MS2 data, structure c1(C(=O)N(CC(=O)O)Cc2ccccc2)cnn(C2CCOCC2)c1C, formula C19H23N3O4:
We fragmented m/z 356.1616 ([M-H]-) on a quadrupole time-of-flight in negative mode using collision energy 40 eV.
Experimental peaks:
large (>30%): 165.1038 166.0881 196.0650 211.0876 228.1147
medium (5-30%): 136.0514 154.0654 187.0875
